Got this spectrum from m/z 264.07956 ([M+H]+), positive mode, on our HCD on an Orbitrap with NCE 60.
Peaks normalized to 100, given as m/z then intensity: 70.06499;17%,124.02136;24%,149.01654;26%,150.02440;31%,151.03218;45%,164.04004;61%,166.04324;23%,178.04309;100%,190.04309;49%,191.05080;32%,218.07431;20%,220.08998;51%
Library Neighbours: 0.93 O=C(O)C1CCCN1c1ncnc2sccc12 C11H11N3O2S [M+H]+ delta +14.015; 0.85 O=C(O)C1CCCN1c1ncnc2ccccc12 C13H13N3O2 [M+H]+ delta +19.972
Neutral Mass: 263.0728
Formula: C12H13N3O2S
Fragments: 220.08998 C11H14N3S+, 191.05080 C9H9N3S+, 190.04309 C9H8N3S+, 178.04309 C8H8N3S+, 166.04324 C7H8N3S+, 151.03218 C7H7N2S+, 150.02440 C7H6N2S+, 149.01654 C7H5N2S+
Neutral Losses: CO2 (carbon dioxide) to 220.08998
Smiles: Cc1cc2c(N3CCCC3C(=O)O)ncnc2s1
